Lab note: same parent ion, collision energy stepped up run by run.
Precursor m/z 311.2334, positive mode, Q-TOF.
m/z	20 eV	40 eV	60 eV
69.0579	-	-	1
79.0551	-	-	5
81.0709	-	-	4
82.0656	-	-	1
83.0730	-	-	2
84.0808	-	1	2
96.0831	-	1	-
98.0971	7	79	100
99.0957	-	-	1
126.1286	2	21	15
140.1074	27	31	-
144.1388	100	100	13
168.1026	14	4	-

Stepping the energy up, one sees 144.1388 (C8H18NO+) lose its lead to 98.0971 (C6H12N+).
- What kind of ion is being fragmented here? [M+H]+
- Assign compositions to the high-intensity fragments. 168.1026 C9H14NO2+; 144.1388 C8H18NO+; 140.1074 C8H14NO+; 126.1286 C8H16N+; 98.0971 C6H12N+
- Best-fit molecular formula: C17H30N2O3
- Which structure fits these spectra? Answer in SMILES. CCCC1(CO)CCN(C(=O)C2(NC(C)=O)CCCCC2)C1
- Which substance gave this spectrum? N-{1-[3-(hydroxymethyl)-3-propylpyrrolidine-1-carbonyl]cyclohexyl}acetamide
